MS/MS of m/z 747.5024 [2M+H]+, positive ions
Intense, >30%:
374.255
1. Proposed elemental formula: C20H31N5O2
2. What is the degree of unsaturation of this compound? 8
3. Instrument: Bruker timsTOF Pro 2
4. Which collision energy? 20 eV
5. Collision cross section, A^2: 260.5
